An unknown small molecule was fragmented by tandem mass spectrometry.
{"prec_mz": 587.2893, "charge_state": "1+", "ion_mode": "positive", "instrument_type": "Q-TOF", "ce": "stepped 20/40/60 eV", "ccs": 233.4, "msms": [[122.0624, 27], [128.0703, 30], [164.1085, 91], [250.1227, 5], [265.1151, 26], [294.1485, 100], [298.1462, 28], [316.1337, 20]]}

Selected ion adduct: [2M+H]+
What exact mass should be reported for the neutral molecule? 293.1416
Formula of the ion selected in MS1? C38H39N2O4+
What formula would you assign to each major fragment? 250.1227 C17H16NO+, 164.1085 C10H14NO+
Calculated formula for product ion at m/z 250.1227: C17H16NO+
Which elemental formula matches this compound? C19H19NO2
How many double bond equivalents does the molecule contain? 11
Functional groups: amide; methoxy; benzene ring
Assigned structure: COc1ccc(C2(NC(=O)C3Cc4ccccc43)CC2)cc1
